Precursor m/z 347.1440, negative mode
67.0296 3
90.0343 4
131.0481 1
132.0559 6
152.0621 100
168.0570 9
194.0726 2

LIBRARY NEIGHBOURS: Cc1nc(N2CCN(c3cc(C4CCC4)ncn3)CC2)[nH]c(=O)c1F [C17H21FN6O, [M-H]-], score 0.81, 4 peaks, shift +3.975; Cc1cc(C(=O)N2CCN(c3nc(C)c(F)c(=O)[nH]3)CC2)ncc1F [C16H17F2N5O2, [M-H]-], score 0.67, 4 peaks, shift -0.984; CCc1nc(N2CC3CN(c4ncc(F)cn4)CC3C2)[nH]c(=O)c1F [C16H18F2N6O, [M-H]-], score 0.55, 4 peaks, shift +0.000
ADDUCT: [M-H]-
NEUTRAL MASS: 348.1510
FORMULA: C16H18F2N6O
GROUPS: piperazine; pyrimidine; aryl fluoride
SMILES: Cc1nc(N2CCN(c3ncnc(C4CC4)c3F)CC2)[nH]c(=O)c1F
INSTRUMENT: Orbitrap ID-X
COLLISION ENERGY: NCE 60%
